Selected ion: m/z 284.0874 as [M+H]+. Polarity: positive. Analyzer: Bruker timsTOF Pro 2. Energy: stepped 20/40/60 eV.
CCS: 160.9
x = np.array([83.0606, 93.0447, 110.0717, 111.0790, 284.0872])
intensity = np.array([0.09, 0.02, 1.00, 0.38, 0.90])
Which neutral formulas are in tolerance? C10H8F3N7 (+2.8 ppm), C9H13ClF3N5 (-3.7 ppm), C12H14FN3O2S (+3.7 ppm), C8H14FN3O7 (-5.1 ppm); 34 CHNOPSFCl formulas within 10 ppm
Write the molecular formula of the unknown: C12H14FN3O2S
Can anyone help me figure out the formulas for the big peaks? 110.0717 C5H8N3+, 83.0606 C4H7N2+
Top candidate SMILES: Cc1cc(NS(=O)(=O)c2cc(F)ccc2C)n(C)n1
